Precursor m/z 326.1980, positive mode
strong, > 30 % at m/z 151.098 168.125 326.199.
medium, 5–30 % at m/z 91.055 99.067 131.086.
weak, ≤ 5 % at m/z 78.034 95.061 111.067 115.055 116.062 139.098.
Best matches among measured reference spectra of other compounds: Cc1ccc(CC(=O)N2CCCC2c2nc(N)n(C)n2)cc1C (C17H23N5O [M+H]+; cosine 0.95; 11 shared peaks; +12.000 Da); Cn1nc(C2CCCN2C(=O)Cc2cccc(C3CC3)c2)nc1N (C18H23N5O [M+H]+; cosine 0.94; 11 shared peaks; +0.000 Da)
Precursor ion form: [M+H]+
Elemental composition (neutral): C18H23N5O
Key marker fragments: 91.055 = benzyl/tropylium
Functional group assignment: amide, benzene ring, pyrrolidine
Structure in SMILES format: Cn1nc(C2CCCN2C(=O)Cc2ccc3c(c2)CCC3)nc1N
Instrument: Bruker timsTOF Pro 2
Which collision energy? stepped 20/40/60 eV
CCS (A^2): 184.0
